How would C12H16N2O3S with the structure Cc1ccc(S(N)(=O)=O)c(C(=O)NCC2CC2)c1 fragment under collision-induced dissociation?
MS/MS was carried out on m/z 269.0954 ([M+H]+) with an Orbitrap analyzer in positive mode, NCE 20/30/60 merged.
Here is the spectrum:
55.054	17
89.038	17
117.033	16
134.060	17
151.993	19
180.996	18
198.022	100
269.096	26
